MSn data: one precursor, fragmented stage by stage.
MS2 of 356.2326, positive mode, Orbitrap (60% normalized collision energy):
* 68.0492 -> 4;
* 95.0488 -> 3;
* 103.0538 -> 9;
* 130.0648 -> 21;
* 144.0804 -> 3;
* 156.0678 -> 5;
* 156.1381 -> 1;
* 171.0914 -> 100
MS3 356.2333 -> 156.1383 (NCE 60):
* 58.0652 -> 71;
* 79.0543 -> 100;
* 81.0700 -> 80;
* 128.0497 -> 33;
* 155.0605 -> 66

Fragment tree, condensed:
C21H30N3O2+ -(C12H12N2O)-> C9H18NO+
{"adduct": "[M+H]+", "formula": "C21H29N3O2", "smiles": "Cc1nn(-c2ccccc2)cc1CNCC1CCC2(CCOCC2)C1O"}
